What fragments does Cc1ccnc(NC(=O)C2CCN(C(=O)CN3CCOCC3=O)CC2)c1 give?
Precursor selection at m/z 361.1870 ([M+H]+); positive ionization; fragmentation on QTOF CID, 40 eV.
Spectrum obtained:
| m/z | rel. int. |
|---|---|
| 84.081 | 3 |
| 86.060 | 55 |
| 109.077 | 45 |
| 112.076 | 19 |
| 114.055 | 100 |
| 142.051 | 27 |
| 220.145 | 11 |
